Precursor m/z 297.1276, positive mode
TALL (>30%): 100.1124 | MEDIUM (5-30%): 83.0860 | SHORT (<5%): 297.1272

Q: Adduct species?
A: [M+H]+
Q: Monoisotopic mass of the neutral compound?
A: 296.1195
Q: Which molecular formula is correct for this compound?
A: C14H20N2O3S
Q: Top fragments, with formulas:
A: 100.1124 C6H14N+, 83.0860 C6H11+
Q: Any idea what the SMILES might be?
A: CCC(CC)(CN)NS(=O)(=O)c1cc2ccccc2o1
Q: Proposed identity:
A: N-[3-(aminomethyl)pentan-3-yl]-1-benzofuran-2-sulfonamide
Q: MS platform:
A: Bruker timsTOF Pro 2
Q: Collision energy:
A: 20/40/60 eV combined
Q: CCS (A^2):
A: 169.2
